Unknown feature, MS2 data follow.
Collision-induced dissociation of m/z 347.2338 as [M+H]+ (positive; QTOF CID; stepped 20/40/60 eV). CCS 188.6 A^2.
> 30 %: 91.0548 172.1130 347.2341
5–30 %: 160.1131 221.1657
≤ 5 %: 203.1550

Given [M+H]+, one obtains M = 347.2338 - 1.0073 = 346.2265 Da.
For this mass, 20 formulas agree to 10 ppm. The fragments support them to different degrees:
C13H30N8OS +0.6 ppm, 55%
C20H30N2O3 +2.5 ppm, 100%
C18H27FN6 -4.6 ppm, 95%
C14H31N6O2P +5.5 ppm, 55%
Formula C20H30N2O3 matches the most product ion signal (+2.5 ppm, 7 rings plus double bonds).
Fragment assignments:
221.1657 C13H21N2O+, loss of C7H10O2
172.1130 C12H14N+, loss of C8H17NO3
160.1131 C11H14N+, loss of C9H17NO3
91.0548 C7H7+, loss of C13H24N2O3; benzyl/tropylium
Candidate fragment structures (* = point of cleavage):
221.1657 *N(C)CC1(O)CCN(Cc2ccccc2)C1
172.1130 *CC1(*)CCN(Cc2ccccc2)C1
160.1131 *C1(*)CCN(Cc2ccccc2)C1
91.0548 *Cc1ccccc1
Structure: CN(CC1(O)CCN(Cc2ccccc2)C1)C(=O)C1(O)CC(C)(C)C1 (C20H30N2O3).
